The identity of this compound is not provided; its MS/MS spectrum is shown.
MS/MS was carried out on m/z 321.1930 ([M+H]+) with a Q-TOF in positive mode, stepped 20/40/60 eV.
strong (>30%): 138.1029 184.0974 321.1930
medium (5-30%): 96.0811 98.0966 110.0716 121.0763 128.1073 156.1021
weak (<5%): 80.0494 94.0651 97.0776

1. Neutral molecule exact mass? 320.1848
2. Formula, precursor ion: C16H25N4O3+
3. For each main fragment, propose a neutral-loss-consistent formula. 184.0974 C9H14NO3+, 156.1021 C8H14NO2+, 138.1029 C7H12N3+, 128.1073 C7H14NO+, 121.0763 C7H9N2+, 110.0716 C5H8N3+, 98.0966 C6H12N+, 96.0811 C6H10N+
4. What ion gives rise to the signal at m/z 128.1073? C7H14NO+
5. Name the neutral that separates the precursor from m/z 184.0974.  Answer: C7H11N3
6. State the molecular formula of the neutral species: C16H24N4O3
7. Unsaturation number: 7
8. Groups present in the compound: amide, lactam, methoxy, pyrazole
9. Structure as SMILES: COC1CCCCN(CC(=O)Nc2c3c(nn2C)CCC3)C1=O
